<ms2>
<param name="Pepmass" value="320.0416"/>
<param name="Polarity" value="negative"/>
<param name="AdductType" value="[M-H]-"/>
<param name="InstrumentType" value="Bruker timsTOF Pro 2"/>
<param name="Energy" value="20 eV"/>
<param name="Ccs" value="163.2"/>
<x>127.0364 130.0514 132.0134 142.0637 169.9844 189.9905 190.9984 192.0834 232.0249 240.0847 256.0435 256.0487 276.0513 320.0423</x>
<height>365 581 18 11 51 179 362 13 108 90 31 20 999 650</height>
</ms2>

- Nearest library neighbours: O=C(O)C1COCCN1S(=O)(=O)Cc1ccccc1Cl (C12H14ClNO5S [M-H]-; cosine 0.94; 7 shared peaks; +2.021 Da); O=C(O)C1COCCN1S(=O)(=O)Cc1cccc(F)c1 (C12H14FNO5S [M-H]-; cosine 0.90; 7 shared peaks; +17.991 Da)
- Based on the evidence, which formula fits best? C12H13F2NO5S
- Main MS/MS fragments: 276.0513 C11H12F2NO3S-, 232.0249 C9H8F2NO2S-, 190.9984 C7H5F2O2S-, 189.9905 C7H4F2O2S-, 169.9844 C7H3FO2S-, 130.0514 C5H8NO3-, 127.0364 C7H5F2-
- Parent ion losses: CO2 (carbon dioxide) to 276.0513
- Structure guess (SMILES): O=C(O)C1COCCN1S(=O)(=O)Cc1cccc(F)c1F
- Name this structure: 4-[(2,3-difluorophenyl)methanesulfonyl]morpholine-3-carboxylic acid
